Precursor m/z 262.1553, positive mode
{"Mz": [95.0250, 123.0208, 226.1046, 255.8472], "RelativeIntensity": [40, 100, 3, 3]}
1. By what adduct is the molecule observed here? [M+H]+
2. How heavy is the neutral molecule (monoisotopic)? 261.1477
3. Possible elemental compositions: C14H19N3O2 (+1.1 ppm), C7H19N9S (-1.5 ppm), C12H24NO3P (-5.2 ppm), C13H24ClNO2 (-5.9 ppm), C9H19F4N3O (+6.1 ppm); 8 CHNOPSFCl formulas within 10 ppm
4. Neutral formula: C14H19N3O2
5. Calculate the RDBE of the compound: 7
6. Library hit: 6-[1-(propan-2-yl)-2-azaspiro[3.3]heptane-2-carbonyl]-2,3-dihydropyridazin-3-one
7. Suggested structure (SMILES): CC(C)C1N(C(=O)c2ccc(=O)[nH]n2)CC12CCC2
8. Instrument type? Bruker timsTOF Pro 2
9. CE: 40 eV
10. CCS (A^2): 156.9
